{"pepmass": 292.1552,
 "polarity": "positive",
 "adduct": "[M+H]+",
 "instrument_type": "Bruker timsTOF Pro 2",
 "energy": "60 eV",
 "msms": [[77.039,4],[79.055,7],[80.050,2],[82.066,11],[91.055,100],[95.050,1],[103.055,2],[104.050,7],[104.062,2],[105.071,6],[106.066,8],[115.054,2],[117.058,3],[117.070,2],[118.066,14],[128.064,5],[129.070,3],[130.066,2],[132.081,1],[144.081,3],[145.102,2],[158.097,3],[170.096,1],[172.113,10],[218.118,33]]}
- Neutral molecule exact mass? 291.1471
- Can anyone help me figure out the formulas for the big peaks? 218.118 C13H16NO2+; 172.113 C12H14N+; 118.066 C8H8N+; 91.055 C7H7+; 82.066 C5H8N+
- Which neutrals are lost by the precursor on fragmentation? C3H6O2 (C3H6O2 (methyl acetate or propionic acid)) to 218.118
- Which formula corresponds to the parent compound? C16H21NO4
- Candidate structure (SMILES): CCOC(C(=O)N1CCC(C(=O)O)CC1)c1ccccc1
